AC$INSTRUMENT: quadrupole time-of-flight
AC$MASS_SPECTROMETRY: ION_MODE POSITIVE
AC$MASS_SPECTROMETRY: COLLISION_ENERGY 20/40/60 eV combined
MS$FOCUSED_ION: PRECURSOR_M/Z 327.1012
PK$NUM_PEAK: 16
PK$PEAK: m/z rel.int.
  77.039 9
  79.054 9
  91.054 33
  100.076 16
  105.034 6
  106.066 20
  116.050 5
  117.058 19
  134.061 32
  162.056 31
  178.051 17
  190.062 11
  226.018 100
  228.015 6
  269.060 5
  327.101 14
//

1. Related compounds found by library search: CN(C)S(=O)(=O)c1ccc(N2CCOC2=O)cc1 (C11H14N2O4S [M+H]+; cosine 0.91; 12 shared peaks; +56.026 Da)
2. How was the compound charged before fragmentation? [M+H]+
3. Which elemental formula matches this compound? C14H18N2O5S
4. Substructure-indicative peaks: 77.039 = phenyl
5. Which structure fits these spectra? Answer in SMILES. S(=O)(=O)(c1ccc(N2CCOC2=O)cc1)N1CCOCC1C
6. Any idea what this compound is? 3-{4-[(3-methylmorpholin-4-yl)sulfonyl]phenyl}-1,3-oxazolidin-2-one
